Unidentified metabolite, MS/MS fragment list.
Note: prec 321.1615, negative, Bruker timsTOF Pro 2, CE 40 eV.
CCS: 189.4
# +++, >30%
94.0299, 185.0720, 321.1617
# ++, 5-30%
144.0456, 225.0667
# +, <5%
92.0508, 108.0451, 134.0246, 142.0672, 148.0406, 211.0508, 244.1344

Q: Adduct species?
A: [M-H]-
Q: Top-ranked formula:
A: C20H22N2O2
Q: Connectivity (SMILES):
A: C1(CC(=O)Nc2cccc(Oc3ccncc3)c2)CCCC2CC12
